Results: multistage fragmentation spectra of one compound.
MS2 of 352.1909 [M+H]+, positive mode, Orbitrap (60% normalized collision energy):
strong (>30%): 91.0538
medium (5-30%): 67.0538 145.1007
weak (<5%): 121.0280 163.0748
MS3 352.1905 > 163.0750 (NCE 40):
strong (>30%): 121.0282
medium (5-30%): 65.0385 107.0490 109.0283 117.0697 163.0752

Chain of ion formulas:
C22H26NO3+ -(C12H15NO)-> C10H11O2+
Formula: C22H25NO3
Class: Phenylacetamides
Smiles: CC(NC(=O)C1(c2ccccc2)CCCC1)C1COc2ccccc2O1
Name: N-[1-(2,3-dihydro-1,4-benzodioxin-2-yl)ethyl]-1-phenylcyclopentanecarboxamide
